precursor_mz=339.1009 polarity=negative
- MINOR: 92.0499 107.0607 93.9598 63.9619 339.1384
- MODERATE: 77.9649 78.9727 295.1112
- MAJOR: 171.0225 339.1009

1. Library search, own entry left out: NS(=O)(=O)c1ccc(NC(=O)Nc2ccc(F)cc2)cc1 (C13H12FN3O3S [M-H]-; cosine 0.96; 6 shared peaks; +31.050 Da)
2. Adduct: [M-H]-
3. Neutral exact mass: 340.1093
4. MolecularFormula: C15H20N2O5S
5. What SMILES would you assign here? CC1(C)CC(CCC(=O)Nc2ccc(S(N)(=O)=O)cc2)C(=O)O1
6. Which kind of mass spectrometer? Orbitrap ID-X
7. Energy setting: merged NCE 20/45/60
